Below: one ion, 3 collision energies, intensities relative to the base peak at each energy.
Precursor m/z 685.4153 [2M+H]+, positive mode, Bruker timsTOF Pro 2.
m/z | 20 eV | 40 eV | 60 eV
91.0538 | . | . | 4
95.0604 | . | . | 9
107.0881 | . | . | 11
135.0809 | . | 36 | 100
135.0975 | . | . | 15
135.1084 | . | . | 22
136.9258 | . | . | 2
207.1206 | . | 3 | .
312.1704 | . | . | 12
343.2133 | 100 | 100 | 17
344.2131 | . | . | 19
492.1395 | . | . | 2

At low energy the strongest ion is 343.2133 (C19H27N4O2+), but at high energy 135.0809 (C9H11O+) outgrows it.
FRAGMENTS: 343.2133 C19H27N4O2+; 312.1704 C18H22N3O2+; 135.0809 C9H11O+
FORMULA: C19H26N4O2
SMILES: CCOc1ccccc1CN(C)C(=O)C1CNCC1c1cnn(C)c1
